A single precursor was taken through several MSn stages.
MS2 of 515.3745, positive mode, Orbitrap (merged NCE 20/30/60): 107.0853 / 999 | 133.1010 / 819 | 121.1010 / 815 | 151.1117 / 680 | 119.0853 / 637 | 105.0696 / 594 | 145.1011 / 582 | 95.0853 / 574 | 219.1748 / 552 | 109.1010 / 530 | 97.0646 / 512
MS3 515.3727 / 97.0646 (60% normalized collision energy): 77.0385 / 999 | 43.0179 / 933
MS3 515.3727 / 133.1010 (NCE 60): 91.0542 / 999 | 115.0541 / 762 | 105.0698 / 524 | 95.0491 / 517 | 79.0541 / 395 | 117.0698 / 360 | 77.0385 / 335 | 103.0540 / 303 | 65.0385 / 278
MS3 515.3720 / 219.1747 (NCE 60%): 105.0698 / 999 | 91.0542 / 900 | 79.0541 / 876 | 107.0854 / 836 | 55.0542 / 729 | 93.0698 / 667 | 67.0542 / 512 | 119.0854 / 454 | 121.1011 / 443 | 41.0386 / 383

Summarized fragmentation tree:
C32H51O5+, minus C26H42O4 gives C6H9O+
C32H51O5+, minus C22H38O5 gives C10H13+
C32H51O5+, minus C17H28O4 gives C15H23O+
Selected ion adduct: [M+H-H2O]+
Neutral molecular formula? C32H52O6
Class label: Lipids and lipid-like molecules > Prenol lipids > Triterpenoids
Compound: alisol A 24-acetate
Elucidated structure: OC1CC2=C(C(C)CC(O)C(OC(C)=O)C(C)(C)O)CCC2(C)C2(C)CCC3C(C)(C)C(=O)CCC3(C)C12
